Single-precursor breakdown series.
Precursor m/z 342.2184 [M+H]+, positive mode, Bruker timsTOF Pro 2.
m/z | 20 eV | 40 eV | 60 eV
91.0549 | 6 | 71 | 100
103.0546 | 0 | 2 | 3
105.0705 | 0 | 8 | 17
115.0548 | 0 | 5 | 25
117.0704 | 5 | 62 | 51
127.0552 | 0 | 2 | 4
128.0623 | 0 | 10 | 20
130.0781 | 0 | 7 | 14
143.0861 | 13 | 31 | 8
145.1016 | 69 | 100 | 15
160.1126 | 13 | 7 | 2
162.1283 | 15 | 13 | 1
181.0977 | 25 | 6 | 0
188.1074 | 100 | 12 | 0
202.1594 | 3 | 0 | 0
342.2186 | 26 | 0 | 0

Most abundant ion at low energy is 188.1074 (C12H14NO+); at high energy it is 91.0549 (C7H7+).
Major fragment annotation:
188.1074 C12H14NO+; 181.0977 C9H13N2O2+; 162.1283 C11H16N+; 160.1126 C11H14N+; 145.1016 C11H13+; 143.0861 C11H11+; 130.0781 C10H10+; 128.0623 C10H8+
Chemical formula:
C20H27N3O2
Canonical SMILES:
O=C(NCC1CC(=O)N(C2CC2)C1)N1CCC(Cc2ccccc2)C1
